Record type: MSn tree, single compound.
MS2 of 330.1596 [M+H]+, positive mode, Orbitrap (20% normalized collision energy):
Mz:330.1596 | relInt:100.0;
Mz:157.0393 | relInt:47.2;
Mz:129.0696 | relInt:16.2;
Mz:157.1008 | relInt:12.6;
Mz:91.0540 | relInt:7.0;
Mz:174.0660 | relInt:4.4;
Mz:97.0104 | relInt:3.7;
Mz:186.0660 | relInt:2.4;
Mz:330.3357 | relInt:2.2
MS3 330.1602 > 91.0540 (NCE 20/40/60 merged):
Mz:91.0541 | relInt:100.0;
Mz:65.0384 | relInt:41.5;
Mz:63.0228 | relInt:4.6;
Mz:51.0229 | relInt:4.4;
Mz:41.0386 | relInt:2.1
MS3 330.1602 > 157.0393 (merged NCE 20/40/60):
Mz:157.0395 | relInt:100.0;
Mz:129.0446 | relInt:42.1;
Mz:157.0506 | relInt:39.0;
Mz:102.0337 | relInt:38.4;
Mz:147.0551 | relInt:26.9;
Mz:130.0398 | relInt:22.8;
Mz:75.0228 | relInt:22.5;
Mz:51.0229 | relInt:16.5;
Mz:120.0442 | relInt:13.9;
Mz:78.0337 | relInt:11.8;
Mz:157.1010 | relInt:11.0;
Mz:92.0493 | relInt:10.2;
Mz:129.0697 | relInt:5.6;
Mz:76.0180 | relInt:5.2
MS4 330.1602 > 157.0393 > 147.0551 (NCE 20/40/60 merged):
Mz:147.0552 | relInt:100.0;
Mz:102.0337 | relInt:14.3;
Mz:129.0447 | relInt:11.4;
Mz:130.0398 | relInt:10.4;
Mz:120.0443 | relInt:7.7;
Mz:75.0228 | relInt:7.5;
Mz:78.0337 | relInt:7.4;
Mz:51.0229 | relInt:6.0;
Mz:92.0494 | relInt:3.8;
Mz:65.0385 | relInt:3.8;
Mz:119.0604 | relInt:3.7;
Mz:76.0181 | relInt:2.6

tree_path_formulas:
C21H20N3O+ -(C14H13N3O)-> C7H7+
C21H20N3O+ -(C12H15N)-> C9H5N2O+
{"formula": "C21H19N3O", "smiles": "O=C(c1ccc2nccnc2c1)N1CC2(CC(c3ccccc3)C2)C1"}
